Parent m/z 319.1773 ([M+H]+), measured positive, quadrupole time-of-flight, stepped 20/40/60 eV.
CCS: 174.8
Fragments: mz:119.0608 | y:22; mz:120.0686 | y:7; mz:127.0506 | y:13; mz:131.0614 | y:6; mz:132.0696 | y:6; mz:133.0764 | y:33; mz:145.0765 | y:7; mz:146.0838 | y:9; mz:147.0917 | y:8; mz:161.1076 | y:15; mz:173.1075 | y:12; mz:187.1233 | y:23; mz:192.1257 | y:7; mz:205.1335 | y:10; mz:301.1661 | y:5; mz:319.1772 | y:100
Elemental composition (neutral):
C16H22N4O3
functional_groups:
amide; alcohol; aniline nitrogen; urea; benzene ring; piperidine
What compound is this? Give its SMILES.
O=C(CNc1ccccc1N1CCC(O)CC1)N1CCNC1=O
Substance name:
1-(2-{[2-(4-hydroxypiperidin-1-yl)phenyl]amino}acetyl)imidazolidin-2-one
